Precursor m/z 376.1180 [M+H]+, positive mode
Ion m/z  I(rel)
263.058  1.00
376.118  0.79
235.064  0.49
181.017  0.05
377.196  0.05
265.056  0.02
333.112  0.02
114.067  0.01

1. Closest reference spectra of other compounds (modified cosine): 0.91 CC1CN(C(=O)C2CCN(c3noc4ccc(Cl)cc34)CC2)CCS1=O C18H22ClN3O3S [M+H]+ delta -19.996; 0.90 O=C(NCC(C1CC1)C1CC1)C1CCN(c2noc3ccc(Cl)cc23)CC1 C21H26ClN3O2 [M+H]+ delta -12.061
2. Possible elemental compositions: C17H18ClN5O3 (+2.4 ppm), C14H22Cl2F3N3O (+4.1 ppm), C15H17ClF3N5O (+8.9 ppm); 111 CHNOPSFCl formulas within 10 ppm
3. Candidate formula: C17H18ClN5O3
4. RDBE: 11
5. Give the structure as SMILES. c12ccc(Cl)cc1c(N1CCC(C(=O)NC(C)c3ncon3)CC1)no2
6. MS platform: Bruker timsTOF Pro 2
7. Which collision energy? 20 eV
8. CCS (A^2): 182.8
